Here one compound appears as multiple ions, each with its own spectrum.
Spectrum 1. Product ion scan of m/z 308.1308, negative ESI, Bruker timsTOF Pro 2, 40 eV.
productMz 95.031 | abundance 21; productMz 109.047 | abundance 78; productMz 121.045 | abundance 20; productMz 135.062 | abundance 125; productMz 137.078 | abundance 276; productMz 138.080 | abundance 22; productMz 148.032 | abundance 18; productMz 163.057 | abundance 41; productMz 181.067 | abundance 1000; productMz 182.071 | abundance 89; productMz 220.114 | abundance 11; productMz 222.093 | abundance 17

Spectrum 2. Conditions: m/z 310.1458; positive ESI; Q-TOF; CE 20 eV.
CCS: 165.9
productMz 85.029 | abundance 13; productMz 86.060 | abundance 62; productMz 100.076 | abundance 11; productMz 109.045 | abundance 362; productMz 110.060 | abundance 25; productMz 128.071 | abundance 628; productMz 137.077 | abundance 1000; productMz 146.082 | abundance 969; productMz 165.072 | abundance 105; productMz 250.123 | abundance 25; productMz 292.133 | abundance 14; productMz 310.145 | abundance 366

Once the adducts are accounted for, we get 309.1381 from 308.1308 as [M-H]-; 309.1385 from 310.1458 as [M+H]+.
Q: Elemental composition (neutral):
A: C16H20FNO4
Q: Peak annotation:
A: from the [M-H]- precursor, 163.057 C10H8FO-; 137.078 C9H10F-; 135.062 C9H8F-; 109.047 C7H6F-
Q: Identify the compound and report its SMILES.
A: CC(Cc1cccc(F)c1)C(=O)N1CCOC(CC(=O)O)C1
